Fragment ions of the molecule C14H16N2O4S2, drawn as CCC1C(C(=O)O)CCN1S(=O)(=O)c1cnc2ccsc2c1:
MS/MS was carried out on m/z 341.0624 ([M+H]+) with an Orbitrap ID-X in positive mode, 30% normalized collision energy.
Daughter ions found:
strong (>30%): 142.086 [C7H12NO2+]
medium (5-30%): 136.022 [C7H6NS+] 199.983 [C7H6NO2S2+] 152.016
weak (<5%): 151.009 96.081 [C6H10N+] 341.062 [C14H17N2O4S2+]
